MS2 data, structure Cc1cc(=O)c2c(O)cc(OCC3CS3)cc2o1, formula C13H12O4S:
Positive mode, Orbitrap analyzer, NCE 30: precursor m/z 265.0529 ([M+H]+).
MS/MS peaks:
TALL (> 30 %): 73.0104 [C3H5S+]. MEDIUM (5–30 %): 44.9792 [CHS+], 265.0534 [C13H13O4S+]. SHORT (≤ 5 %): 193.0497 [C10H9O4+], 205.0498 [C11H9O4+], 223.0064, 231.0657 [C13H11O4+].
